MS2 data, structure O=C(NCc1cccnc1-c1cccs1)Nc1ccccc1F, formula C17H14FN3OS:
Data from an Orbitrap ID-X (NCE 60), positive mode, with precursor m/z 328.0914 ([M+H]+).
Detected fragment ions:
MAJOR: [174.0373]
MODERATE: [130.0649; 147.0262; 173.0295]
MINOR: [141.0571; 162.0372; 217.0434]
